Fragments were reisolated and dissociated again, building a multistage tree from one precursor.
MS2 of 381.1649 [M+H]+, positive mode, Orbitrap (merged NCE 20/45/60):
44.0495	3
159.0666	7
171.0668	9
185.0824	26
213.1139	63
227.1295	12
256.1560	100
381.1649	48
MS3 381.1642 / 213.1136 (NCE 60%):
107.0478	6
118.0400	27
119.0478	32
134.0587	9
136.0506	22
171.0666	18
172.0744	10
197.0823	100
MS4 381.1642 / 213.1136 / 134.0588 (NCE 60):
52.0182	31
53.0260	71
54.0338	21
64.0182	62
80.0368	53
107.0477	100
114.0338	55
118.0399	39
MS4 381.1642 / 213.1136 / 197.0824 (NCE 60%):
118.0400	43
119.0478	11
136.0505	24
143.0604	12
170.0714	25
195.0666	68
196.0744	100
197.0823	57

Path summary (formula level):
C17H20F3N6O+, minus C5H7F3N2O gives C12H13N4+, minus CH4 gives C11H9N4+
FORMULA	C17H19F3N6O
NAME	Upadacitinib
SMILES	CCC1CN(C(=O)NCC(F)(F)F)CC1c1cnc2cnc3[nH]ccc3n12
